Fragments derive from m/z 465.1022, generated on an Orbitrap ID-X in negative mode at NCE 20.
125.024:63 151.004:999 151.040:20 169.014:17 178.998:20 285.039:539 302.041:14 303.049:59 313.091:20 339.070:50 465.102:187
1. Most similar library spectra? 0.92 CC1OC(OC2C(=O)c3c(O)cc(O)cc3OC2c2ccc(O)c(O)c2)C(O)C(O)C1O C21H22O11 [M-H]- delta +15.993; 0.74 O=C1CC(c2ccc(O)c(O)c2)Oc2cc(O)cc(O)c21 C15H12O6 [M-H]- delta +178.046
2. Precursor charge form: [M-H]-
3. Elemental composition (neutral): C21H22O12
4. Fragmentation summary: 339.070 C15H15O9-, 303.049 C15H11O7-, 285.039 C15H9O6-, 151.004 C7H3O4-, 125.024 C6H5O3-
5. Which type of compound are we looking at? Flavonoids / Flavonoid glycosides
6. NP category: Shikimates and Phenylpropanoids; Flavonoids; Dihydroflavonols
7. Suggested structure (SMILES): O=C1c2c(O)cc(O)cc2OC(c2ccc(O)c(O)c2)C1OC1OC(CO)C(O)C(O)C1O
8. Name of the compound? Taxifolin-3-glucoside
9. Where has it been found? Tamarix senegalensis, Tamarix nilotica, Hibiscus mutabilis, Rhododendron luteum, among others
